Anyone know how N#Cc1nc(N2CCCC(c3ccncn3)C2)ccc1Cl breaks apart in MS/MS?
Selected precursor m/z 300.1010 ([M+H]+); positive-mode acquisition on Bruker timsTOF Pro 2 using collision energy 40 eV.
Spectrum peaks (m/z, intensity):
# m/z | intensity [%] | Annotation
120.0816 | 12 | C8H10N+
121.0767 | 100 | C7H9N2+
131.0611 | 18 | C8H7N2+
132.0687 | 44 | C8H8N2+
147.0923 | 50 | C9H11N2+
166.0175 | 8 | C7H5ClN3+
180.0330 | 50 | C8H7ClN3+
192.0336 | 10 | C9H7ClN3+
Ion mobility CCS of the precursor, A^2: 163.8
